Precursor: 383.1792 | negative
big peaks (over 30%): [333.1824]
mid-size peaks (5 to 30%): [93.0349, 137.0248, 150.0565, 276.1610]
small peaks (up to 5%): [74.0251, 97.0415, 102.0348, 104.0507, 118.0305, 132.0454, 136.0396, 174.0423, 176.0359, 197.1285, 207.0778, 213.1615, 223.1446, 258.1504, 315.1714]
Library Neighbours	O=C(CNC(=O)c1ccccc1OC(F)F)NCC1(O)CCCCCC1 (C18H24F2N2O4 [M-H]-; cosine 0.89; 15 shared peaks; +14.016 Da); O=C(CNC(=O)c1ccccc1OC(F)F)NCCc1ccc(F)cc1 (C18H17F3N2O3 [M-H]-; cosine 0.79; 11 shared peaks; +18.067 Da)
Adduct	[M-H]-
Neutral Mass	384.1861
Formula	C19H26F2N2O4
Precursor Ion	C19H25F2N2O4-
Smiles	c1cccc(OC(F)F)c1C(=O)NCC(=O)NCC(C)(O)C1CCCCC1
Name	N-(2-cyclohexyl-2-hydroxypropyl)-2-{[2-(difluoromethoxy)phenyl]formamido}acetamide
Instrument	Bruker timsTOF Pro 2
Collision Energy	40 eV
Ccs	185.8
